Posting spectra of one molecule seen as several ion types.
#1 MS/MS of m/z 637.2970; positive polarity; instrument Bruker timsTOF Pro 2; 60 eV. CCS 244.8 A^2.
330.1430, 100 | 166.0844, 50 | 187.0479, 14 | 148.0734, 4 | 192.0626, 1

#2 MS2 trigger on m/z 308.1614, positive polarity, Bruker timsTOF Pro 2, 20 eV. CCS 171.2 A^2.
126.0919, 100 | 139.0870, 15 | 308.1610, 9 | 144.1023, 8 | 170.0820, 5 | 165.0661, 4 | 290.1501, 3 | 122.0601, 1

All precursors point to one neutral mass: 307.1539 from 637.2970 as [2M+Na]+, 307.1541 from 308.1614 as [M+H]+.
- Molecular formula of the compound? C15H21N3O4
- Peak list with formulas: from the [2M+Na]+ precursor, 330.1430 C15H21N3NaO4+, 187.0479 C8H8N2NaO2+, 166.0844 C7H13NNaO2+, 148.0734 C7H11NNaO+
- Structure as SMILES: O=C(O)CC1CCCN(C(=O)NCc2cc(C3CC3)no2)C1
